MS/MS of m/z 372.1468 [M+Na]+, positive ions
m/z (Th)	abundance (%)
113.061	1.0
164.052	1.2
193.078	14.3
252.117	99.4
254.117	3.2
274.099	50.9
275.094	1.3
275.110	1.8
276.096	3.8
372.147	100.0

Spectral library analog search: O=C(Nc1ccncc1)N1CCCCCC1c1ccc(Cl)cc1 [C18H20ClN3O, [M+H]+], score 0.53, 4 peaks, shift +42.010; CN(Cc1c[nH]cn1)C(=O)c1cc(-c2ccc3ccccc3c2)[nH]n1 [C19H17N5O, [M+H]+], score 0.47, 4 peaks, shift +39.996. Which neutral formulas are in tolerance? C8H25ClFN9OS (+0.1 ppm), C16H23N5O2S (+1.0 ppm), C15H25ClF5N (-5.7 ppm), C13H27N5O2S2 (-8.7 ppm); 51 CHNOPSFCl formulas within 10 ppm. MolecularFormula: C16H23N5O2S. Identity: N-{1-[1-(3-ethyl-1,2,4-oxadiazol-5-yl)ethyl]-3-(4-methyl-1,3-thiazol-2-yl)pyrrolidin-3-yl}acetamide. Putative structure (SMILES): s1cc(C)nc1C1(NC(C)=O)CCN(C(C)c2nc(CC)no2)C1. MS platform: Bruker timsTOF Pro 2. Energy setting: 20 eV. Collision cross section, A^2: 187.7.
